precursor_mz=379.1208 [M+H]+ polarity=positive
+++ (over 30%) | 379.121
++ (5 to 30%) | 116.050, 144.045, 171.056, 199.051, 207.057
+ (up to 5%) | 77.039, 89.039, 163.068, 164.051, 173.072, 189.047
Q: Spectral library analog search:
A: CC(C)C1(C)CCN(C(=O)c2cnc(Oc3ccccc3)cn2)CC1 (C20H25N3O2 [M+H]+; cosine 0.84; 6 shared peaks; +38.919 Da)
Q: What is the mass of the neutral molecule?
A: 378.1128
Q: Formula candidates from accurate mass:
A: C15H24ClF4O2P (-0.9 ppm), C20H15FN4O3 (+1.9 ppm), C16H27Cl2F3S (-7.2 ppm); 142 CHNOPSFCl formulas within 10 ppm
Q: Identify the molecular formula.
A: C20H15FN4O3
Q: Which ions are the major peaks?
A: 207.057 C10H8FN2O2+; 189.047 C10H6FN2O+; 164.051 C9H7FNO+
Q: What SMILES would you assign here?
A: O=C(Nc1ccc2c(c1F)CCNC2=O)c1cnc(Oc2ccccc2)cn1
Q: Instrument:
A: Bruker timsTOF Pro 2
Q: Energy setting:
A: stepped 20/40/60 eV
Q: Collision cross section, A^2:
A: 199.2
